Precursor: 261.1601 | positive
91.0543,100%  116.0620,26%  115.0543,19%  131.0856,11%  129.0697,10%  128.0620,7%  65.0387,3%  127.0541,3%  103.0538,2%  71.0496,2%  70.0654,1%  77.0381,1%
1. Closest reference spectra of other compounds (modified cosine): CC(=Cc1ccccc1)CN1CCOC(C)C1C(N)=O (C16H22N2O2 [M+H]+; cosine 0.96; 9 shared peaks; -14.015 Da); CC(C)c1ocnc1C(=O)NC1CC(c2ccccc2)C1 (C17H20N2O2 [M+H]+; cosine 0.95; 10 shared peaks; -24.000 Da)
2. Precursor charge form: [M+H]+
3. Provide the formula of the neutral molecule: C15H20N2O2
4. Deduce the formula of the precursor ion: C15H21N2O2+
5. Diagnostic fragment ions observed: 91.0543 = benzyl/tropylium
6. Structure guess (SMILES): N(C(=O)NC1Cc2ccccc2C1C)C1CCOC1
7. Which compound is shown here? 3-[(1RS,2SR)-1-methyl-2,3-dihydro-1H-inden-2-yl]-1-[(3R)-oxolan-3-yl]urea
8. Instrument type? Bruker timsTOF Pro 2
9. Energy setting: 60 eV
10. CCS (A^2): 160.4
